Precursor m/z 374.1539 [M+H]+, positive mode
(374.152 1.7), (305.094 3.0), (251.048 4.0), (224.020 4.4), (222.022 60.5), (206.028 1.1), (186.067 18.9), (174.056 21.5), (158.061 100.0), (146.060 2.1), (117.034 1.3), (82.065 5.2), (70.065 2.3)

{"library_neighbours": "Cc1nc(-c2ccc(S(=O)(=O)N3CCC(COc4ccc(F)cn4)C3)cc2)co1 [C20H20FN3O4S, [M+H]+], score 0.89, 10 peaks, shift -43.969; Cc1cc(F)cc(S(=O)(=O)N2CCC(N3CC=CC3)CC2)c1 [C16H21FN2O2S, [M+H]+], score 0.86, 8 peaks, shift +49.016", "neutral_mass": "373.1460", "candidate_formulas": "C19H23N3O3S (+1.6 ppm), C13H24N7O2PS (+4.4 ppm), C9H21F6N7S (-4.6 ppm), C15H24F4NO3P (+9.7 ppm), C14H21ClFN7O2 (+9.9 ppm); 88 CHNOPSFCl formulas within 10 ppm", "formula": "C19H23N3O3S", "precursor_ion": "C19H24N3O3S+", "fragments": "251.048 C11H11N2O3S+, 222.022 C10H8NO3S+, 158.061 C10H8NO+, 82.065 C5H8N+", "smiles": "Cc1nc(-c2ccc(S(=O)(=O)N3CCC(N4CC=CC4)CC3)cc2)co1", "instrument": "Bruker timsTOF Pro 2", "collision_energy": "40 eV", "ccs": "189.4"}
